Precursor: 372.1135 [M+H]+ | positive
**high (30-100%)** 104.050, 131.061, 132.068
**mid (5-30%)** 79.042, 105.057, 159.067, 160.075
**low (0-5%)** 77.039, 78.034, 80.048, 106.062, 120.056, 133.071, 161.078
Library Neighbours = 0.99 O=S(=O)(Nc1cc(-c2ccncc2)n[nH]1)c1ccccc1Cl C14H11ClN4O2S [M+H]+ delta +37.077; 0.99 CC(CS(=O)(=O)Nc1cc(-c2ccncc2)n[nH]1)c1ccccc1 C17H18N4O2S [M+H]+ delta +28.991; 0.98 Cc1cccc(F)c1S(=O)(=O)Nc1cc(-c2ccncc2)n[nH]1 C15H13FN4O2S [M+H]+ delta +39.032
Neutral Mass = 371.1052
Candidate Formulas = C12H20F3N5OS2 (+0.2 ppm), C17H17N5O3S (+2.7 ppm), C15H19F5NO2P (-3.1 ppm), C9H18F5N5O3S (+3.2 ppm), C7H18ClF4N9S (+8.5 ppm); 114 CHNOPSFCl formulas within 10 ppm
Formula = C17H17N5O3S
Groups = amide, sulfonamide, benzene ring, pyridine, pyrazole
Smiles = CCC(=O)Nc1ccc(S(=O)(=O)Nc2cc(-c3ccncc3)n[nH]2)cc1
Name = N-(4-{[3-(pyridin-4-yl)-1H-pyrazol-5-yl]sulfamoyl}phenyl)propanamide
Instrument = Bruker timsTOF Pro 2
Collision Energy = 60 eV
Ccs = 189.2
